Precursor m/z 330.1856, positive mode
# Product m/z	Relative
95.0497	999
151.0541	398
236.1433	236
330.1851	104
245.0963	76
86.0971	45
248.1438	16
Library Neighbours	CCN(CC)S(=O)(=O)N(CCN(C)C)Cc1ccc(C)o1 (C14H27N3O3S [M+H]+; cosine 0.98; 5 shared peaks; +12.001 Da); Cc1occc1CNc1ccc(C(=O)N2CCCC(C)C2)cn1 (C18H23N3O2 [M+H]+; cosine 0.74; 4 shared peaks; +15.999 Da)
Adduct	[M+H]+
Neutral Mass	329.1773
Candidate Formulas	C15H27N3O3S (+3.1 ppm), C11H27N3O8 (-4.5 ppm), C14H30Cl2FN3 (-5.3 ppm), C17H25F2NO3 (-5.9 ppm), C15H24FN3O4 (+9.8 ppm); 31 CHNOPSFCl formulas within 10 ppm
Formula	C15H27N3O3S
Precursor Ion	C15H28N3O3S+
Neutral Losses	C5H11N (piperidine) to 245.0963
Smiles	Cc1ccc(CN(CCN(C)C)S(=O)(=O)N2CCCCC2)o1
Instrument	Bruker timsTOF Pro 2
Collision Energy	20 eV
Ccs	173.8
